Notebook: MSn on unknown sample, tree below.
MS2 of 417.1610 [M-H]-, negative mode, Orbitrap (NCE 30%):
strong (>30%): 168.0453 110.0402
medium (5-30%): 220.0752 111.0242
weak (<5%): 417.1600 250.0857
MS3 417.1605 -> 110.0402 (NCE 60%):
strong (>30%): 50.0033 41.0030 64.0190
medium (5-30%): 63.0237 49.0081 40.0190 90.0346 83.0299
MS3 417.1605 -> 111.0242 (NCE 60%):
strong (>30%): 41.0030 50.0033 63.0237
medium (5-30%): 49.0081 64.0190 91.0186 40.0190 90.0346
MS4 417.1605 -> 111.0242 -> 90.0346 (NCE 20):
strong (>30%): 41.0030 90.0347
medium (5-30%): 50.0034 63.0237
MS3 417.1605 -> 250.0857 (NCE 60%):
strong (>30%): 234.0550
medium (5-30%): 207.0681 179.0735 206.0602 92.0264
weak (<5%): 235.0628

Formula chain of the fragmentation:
C25H22FN2O3- -(C16H19FN2O3)-> C9H3-
C25H22FN2O3- -(C9H10FNO)-> C16H12NO2-
1. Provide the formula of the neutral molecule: C25H23FN2O3
2. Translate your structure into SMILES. COc1ccc(C(CNC(=O)COc2ccc(F)cc2)c2c[nH]c3ccccc23)cc1
3. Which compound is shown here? 2-(4-fluorophenoxy)-N-[2-(1H-indol-3-yl)-2-(4-methoxyphenyl)ethyl]acetamide
